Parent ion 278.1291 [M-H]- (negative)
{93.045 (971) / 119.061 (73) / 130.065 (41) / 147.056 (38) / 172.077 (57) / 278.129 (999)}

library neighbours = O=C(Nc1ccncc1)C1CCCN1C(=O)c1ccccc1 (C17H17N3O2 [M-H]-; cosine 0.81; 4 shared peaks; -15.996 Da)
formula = C17H17N3O
precursor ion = C17H16N3O-
class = Indoles and derivatives / N-alkylindoles
smiles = Cn1cc(C(=O)C2CCc3nc[nH]c3C2)c2ccccc21
name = Ramosetron
instrument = Orbitrap ID-X
collision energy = NCE 20/30/60 merged
